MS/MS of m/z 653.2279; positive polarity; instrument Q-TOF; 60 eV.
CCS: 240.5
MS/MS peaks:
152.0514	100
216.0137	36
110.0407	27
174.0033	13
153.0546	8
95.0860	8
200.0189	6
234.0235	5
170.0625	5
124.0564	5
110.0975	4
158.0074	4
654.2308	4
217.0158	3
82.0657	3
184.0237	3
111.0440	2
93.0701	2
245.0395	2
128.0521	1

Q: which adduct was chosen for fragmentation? [2M+H]+. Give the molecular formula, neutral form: C15H19FN2O3S. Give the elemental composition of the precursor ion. C30H39F2N4O6S2+. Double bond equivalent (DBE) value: 7. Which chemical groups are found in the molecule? amide; sulfonamide; benzene ring; aryl fluoride. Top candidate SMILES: CC(=O)Nc1cc(S(=O)(=O)NC2CC2C2CCC2)ccc1F.
